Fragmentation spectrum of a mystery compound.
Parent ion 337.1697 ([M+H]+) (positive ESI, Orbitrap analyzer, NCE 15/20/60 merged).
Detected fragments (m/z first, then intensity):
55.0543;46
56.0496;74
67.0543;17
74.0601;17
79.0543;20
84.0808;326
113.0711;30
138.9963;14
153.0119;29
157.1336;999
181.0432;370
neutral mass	336.1620
precursor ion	C16H25N4O2S+
diagnostic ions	84.0808 = tetrahydropyridinium (piperidine type)
formula	C16H24N4O2S
rdbe	7
smiles	CC(=O)N(C)C1CCN(C(=O)Nc2nc3c(s2)CCCC3)CC1
